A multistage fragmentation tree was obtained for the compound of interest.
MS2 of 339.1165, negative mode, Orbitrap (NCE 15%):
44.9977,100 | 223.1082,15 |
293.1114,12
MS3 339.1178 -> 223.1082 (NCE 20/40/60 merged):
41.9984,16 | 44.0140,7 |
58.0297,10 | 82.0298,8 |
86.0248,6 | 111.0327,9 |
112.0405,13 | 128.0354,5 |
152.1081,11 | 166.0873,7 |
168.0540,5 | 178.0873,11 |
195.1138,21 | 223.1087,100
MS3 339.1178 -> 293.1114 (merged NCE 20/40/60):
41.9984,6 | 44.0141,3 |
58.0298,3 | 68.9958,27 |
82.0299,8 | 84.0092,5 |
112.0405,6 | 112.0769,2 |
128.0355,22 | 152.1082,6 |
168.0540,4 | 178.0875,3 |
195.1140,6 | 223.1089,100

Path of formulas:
C13H18F3N2O5- -(C2H3F3O2)-> C11H15N2O3-
C13H18F3N2O5- -(CH2O2)-> C12H16F3N2O3-
1. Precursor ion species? [M+HCOO]-
2. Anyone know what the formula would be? C12H17F3N2O3
3. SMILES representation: C1C(C(F)(F)F)OC(C)(C)CN1C(=O)C1CCC(=O)N1
